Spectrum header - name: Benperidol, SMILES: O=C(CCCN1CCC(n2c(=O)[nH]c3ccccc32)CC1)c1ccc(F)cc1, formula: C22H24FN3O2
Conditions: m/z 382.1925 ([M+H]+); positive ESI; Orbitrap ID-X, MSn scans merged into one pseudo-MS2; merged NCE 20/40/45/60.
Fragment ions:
major [30-100%]: 123.0239 [C7H4FO+] / 165.0709 [C10H10FO+] / 75.0228 [C6H3+] / 113.0396 / 123.0350. moderate [5-30%]: 382.1918 [C22H25FN3O2+] / 74.0150 / 95.0290 [C6H4F+]. minor [0-5%]: 65.0384 [C5H5+].
